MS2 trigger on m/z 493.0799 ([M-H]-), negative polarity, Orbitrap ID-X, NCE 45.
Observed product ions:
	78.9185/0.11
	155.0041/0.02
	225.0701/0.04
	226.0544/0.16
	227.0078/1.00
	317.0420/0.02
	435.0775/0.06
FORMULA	C22H27BrN2O4S
SMILES	Cc1cc(OCC(=O)Nc2ccc(S(=O)(=O)N3CCCC3)cc2)c(C(C)C)cc1Br
